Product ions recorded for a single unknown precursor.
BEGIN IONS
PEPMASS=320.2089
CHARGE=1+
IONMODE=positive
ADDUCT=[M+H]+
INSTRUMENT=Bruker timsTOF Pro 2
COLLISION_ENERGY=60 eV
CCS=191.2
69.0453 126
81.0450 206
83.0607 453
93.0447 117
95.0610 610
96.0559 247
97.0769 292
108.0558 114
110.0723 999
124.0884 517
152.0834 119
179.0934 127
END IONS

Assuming [M+H]+, subtracting the adduct gives 320.2089 - 1.0073 = 319.2016 Da for the neutral.
The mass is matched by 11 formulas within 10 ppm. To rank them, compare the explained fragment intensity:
C16H25N5O2 +2.5 ppm, 100%
C11H26ClN9 +5.2 ppm, 94%
C11H23F2N9 -8.8 ppm, 94%
C13H26FN5O3 -1.1 ppm, 91%
C14H30N3O3P -2.7 ppm, 91%
Since C16H25N5O2 explains more fragment intensity than any rival, it was chosen (+2.5 ppm, RDBE 7).
Reading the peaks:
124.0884 C6H10N3+, loss of C10H16N2O2
110.0723 C5H8N3+, loss of C11H18N2O2
97.0769 C5H9N2+, loss of C11H17N3O2
95.0610 C5H7N2+, loss of C11H19N3O2
83.0607 C4H7N2+, loss of C12H19N3O2
Each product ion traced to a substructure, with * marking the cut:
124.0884 *CCN(*)c1cnn(C)c1
110.0723 *CN(*)c1cnn(C)c1
83.0607 *c1cnn(C)c1
Conclusion: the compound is CC1CCC(NC(=O)N2CCN(c3cnn(C)c3)C(=O)C2)CC1, formula C16H25N5O2.
